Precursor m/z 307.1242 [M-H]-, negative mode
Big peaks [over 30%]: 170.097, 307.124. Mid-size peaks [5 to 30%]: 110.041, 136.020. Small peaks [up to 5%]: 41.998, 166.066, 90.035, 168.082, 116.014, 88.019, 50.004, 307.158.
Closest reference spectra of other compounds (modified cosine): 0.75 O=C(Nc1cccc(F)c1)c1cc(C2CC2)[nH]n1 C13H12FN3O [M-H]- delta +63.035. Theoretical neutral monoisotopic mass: 308.1325. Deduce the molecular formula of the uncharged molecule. C19H17FN2O. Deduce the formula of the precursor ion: C19H16FN2O-. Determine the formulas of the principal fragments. 170.097 C12H12N-; 136.020 C7H3FNO-; 110.041 C6H5FN-. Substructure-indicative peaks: 41.998 = cyanate. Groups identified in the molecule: amide; benzene ring; pyridine; aryl fluoride. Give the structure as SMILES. CCc1nc2ccccc2c(C(=O)Nc2ccc(F)cc2)c1C. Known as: 2-ethyl-N-(4-fluorophenyl)-3-methylquinoline-4-carboxamide. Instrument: Orbitrap ID-X, MSn scans merged into one pseudo-MS2. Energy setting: NCE 20/40/45/60 merged.
